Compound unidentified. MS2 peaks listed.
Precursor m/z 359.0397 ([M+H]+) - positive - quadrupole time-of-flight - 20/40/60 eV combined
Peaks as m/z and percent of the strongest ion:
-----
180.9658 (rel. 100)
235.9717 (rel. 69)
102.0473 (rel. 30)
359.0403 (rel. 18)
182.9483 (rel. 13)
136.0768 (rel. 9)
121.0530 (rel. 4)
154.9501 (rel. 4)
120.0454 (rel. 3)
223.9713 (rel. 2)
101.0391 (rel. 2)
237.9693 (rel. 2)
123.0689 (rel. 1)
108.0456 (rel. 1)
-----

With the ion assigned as [M+H]+, the free molecule has mass 359.0397 - 1.0073 = 358.0324.
Elemental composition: C17H15BrN2O2, +2.0 ppm, RDBE 11.
Major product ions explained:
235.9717 C10H7BrNO+, loss of C7H9NO
154.9501 C6H4Br+, loss of C11H12N2O2
136.0768 C8H10NO+, loss of C9H6BrNO
121.0530 C7H7NO+, loss of C10H9BrNO
Bond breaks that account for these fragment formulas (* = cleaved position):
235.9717 *Cc1ncc(-c2ccccc2Br)o1
154.9501 *c1ccccc1Br
136.0768 *CNc1ccccc1OC
121.0530 *Nc1ccccc1OC
We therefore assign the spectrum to c1ccc(Br)c(-c2cnc(CNc3ccccc3OC)o2)c1, a compound of formula C17H15BrN2O2.
